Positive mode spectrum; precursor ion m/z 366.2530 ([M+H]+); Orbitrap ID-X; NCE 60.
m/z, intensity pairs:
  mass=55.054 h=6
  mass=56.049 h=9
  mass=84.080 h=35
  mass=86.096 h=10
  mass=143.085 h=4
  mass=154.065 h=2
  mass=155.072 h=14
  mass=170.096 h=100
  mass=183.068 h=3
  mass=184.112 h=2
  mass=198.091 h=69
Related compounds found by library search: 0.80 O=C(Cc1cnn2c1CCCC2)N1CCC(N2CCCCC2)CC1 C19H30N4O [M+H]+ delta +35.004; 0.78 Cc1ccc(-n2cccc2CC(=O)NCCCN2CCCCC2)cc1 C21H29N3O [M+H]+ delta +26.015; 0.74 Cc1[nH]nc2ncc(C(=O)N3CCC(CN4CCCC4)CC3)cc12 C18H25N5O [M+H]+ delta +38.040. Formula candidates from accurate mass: C18H31F4N3 (+0.9 ppm), C23H31N3O (-2.7 ppm), C15H33ClFN7 (-3.5 ppm), C16H36N3O4P (+3.8 ppm); 8 CHNOPSFCl formulas within 5 ppm. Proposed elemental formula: C23H31N3O. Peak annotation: 198.091 C13H12NO+; 170.096 C12H12N+; 84.080 C5H10N+. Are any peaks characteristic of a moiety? 84.080 = tetrahydropyridinium (piperidine type). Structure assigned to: 1-{[1,4'-BIPIPERIDIN]-1'-YL}-2-[1-(4-METHYLPHENYL)-1H-PYRROL-2-YL]ETHAN-1-ONE. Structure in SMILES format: Cc1ccc(-n2cccc2CC(=O)N2CCC(N3CCCCC3)CC2)cc1.
